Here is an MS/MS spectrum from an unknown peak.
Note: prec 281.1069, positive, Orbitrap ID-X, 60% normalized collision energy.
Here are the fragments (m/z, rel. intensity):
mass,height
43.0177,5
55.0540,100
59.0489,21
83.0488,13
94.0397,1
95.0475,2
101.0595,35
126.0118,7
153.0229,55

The [M+H]+ assignment implies a neutral mass of 281.1069 - 1.0073 = 280.0996 Da.
With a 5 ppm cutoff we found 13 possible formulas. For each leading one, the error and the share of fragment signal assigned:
C13H22Cl2O2 -0.2 ppm, 96%
C12H16N4O2S +0.8 ppm, 100%
C11H18ClFN2O3 +2.2 ppm, 99%
C10H18FN2O4P +2.9 ppm, 99%
C9H14F2N4O4 +4.7 ppm, 100%
C12H16N4O2S or C9H14F2N4O4? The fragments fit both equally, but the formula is C12H16N4O2S (+0.8 ppm, RDBE 7).
With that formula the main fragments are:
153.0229 C5H5N4S+, loss of C7H12O2
101.0595 C5H9O2+, loss of C7H8N4S
83.0488 C5H7O+, loss of C7H10N4OS
59.0489 C3H7O+, loss of C9H10N4OS
55.0540 C4H7+, loss of C8H10N4O2S
43.0177 C2H3O+, loss of C10H14N4OS
Substructures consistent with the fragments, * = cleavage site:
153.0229 *Sc1nc2ncncc2[nH]1
101.0595 *CCC(=O)OCC
83.0488 *C(=O)CCC(*)C
59.0489 *CCC(*)=O
Identified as ethyl 4-(7H-purin-8-ylsulfanyl)pentanoate (C12H16N4O2S); SMILES: CCOC(=O)CCC(C)Sc1nc2ncncc2[nH]1
